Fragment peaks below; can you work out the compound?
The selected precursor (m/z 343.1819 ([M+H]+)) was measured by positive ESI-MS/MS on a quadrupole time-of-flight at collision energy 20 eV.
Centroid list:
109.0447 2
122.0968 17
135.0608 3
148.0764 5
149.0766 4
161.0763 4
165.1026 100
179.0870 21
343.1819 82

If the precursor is [M+H]+, then M = 343.1819 - 1.0073 = 342.1746 Da.
Neutral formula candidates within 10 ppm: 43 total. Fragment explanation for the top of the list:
C20H23FN2O2 +0.8 ppm, 100%
C17H24F2N2O3 -2.6 ppm, 100%
C15H24ClFN6 +3.3 ppm, 100%
C13H20F2N8O +5.3 ppm, 100%
Coverage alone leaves C20H23FN2O2 and C17H24F2N2O3 tied. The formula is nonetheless C20H23FN2O2 (+0.8 ppm, RDBE 10).
The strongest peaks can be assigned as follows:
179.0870 C11H12FO+, loss of C9H12N2O
165.1026 C9H13N2O+, loss of C11H11FO
161.0763 C11H10F+, loss of C9H14N2O2
149.0766 C10H10F+, loss of C10H14N2O2
122.0968 C8H12N+, loss of C12H12FNO2
Confirmed: CN(C)c1cccc(C(=O)NC2(c3cccc(F)c3)CCOCC2)c1 (C20H23FN2O2).
